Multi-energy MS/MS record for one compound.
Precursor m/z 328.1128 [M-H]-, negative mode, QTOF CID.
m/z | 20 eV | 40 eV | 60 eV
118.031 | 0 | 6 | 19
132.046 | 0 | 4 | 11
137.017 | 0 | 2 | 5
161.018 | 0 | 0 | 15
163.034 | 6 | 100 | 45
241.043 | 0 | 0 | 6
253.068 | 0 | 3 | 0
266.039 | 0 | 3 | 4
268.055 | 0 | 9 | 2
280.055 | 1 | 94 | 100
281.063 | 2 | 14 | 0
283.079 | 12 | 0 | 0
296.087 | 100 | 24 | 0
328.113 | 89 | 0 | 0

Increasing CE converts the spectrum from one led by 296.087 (C16H14N3OS-) to one led by 280.055 (C15H10N3OS-).
- Which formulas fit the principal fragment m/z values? 296.087 C16H14N3OS-; 280.055 C15H10N3OS-; 163.034 C8H7N2S-; 161.018 C8H5N2S-; 132.046 C8H6NO-
- What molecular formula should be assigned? C17H19N3O2S
- Structure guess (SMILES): COCC(Nc1ncnc2scc(C)c12)c1cccc(OC)c1
